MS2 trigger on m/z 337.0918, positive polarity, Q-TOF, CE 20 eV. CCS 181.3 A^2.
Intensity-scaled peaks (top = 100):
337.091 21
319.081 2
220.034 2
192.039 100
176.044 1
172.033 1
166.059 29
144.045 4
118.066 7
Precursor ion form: [M+H]+
Write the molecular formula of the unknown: C15H11F3N4O2
Determine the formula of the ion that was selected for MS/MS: C15H12F3N4O2+
Peak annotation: 192.039 C6H5F3N3O+, 166.059 C5H7F3N3+
Substructures: amide; benzene ring; pyrazole; trifluoromethyl; alkyne
Chemical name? N'-(3-ethynylphenyl)-N-[1-(2,2,2-trifluoroethyl)-1H-pyrazol-3-yl]ethanediamide
Predicted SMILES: C#Cc1cccc(NC(=O)C(=O)Nc2ccn(CC(F)(F)F)n2)c1
